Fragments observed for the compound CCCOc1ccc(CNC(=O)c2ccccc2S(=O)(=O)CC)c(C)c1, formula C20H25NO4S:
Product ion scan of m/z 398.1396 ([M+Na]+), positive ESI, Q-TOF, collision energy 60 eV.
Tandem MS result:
77.039 7 = C6H5+
91.054 10 = C7H7+
121.066 100 = C8H9O+
Ion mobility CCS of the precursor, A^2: 253.4
